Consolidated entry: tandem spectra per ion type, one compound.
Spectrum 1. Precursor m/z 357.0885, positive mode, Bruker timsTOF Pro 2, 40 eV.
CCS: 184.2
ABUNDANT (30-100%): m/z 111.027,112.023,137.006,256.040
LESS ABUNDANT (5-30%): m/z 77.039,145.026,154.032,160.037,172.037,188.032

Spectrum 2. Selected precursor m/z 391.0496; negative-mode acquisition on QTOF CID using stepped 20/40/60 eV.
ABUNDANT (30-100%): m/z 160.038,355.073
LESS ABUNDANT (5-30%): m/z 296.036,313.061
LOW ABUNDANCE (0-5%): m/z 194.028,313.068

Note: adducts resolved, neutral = 356.0812 from 357.0885 as [M+H]+, 356.0802 from 391.0496 as [M+Cl]-.
Question: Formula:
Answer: C16H15F3N2O2S
Question: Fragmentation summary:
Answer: from the [M+H]+ precursor, 188.032 C8H5F3NO+; 172.037 C8H5F3N+; 160.037 C7H5F3N+; 137.006 C7H5OS+; 111.027 C6H7S+
Question: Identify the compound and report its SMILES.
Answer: CC(=O)NC(CC(=O)Nc1cccc(C(F)(F)F)c1)c1cccs1
